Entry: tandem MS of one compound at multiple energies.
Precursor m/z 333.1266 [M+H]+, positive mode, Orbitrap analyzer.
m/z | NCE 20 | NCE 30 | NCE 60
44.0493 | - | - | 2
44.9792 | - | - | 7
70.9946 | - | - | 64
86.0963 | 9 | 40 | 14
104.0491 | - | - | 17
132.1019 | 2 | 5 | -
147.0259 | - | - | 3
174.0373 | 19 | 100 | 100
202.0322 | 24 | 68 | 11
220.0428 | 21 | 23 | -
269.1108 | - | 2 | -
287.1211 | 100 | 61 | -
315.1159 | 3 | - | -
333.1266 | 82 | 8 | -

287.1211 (C16H19N2OS+) rules the low-energy spectrum, and 174.0373 (C10H8NS+) rules the high-energy one.
1. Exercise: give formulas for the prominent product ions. 287.1211 C16H19N2OS+; 220.0428 C11H10NO2S+; 202.0322 C11H8NOS+; 174.0373 C10H8NS+; 86.0963 C5H12N+
2. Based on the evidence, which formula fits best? C17H20N2O3S
3. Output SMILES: c1cccc(-c2nc(CC(=O)NC(CC(C)C)C(=O)O)cs2)c1
